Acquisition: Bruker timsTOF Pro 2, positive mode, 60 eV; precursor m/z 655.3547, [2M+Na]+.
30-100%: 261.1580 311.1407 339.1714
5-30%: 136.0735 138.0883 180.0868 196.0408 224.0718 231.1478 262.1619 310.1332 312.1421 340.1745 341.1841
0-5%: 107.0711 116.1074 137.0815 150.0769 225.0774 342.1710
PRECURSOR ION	C30H56N4NaO6S2+
FRAGMENTS	339.1714 C15H28N2NaO3S+; 261.1580 C13H22N2NaO2+; 231.1478 C12H20N2NaO+; 224.0718 C9H15NNaO2S+; 196.0408 C7H11NNaO2S+
FORMULA	C15H28N2O3S
RDBE	3
SMILES	C1CCCC(NC(=O)N2CCCC(CO)C2)C1S(=O)CC
